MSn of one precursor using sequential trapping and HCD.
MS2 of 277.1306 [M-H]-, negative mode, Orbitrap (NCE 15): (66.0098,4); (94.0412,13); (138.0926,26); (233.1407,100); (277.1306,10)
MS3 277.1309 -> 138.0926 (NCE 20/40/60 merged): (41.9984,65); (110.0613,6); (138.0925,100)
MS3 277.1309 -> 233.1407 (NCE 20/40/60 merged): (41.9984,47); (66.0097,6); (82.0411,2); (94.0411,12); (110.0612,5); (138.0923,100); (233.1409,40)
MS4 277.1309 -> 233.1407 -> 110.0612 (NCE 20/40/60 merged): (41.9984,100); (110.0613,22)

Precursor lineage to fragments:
C13H17N4O3- -(C5H5N3O2)-> C8H12NO-
C13H17N4O3- -(CO2)-> C12H17N4O- -(C6H9N3)-> C6H8NO-
Which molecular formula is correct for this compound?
C13H18N4O3
SMILES:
O=C(NCc1cnn(C)n1)C1(C(=O)O)CC2(CCC2)C1
